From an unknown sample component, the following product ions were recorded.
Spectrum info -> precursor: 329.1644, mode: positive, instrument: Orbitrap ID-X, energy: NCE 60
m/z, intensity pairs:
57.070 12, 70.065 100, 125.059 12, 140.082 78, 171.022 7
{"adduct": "[M+H]+", "neutral_mass": "328.1569", "precursor_ion": "C14H25N4O3S+", "fragments": "140.082 C6H10N3O+; 70.065 C4H8N+; 57.070 C4H9+", "diagnostic_ions": "70.065 = pyrrolinium (proline/pyrrolidine immonium), 57.070 = butyl cation", "formula": "C14H24N4O3S", "rdbe": "5", "groups": "aniline nitrogen; sulfonamide; pyrrolidine", "smiles": "CCCCS(=O)(=O)N1CCC(Oc2ccc(N(C)C)nn2)C1"}
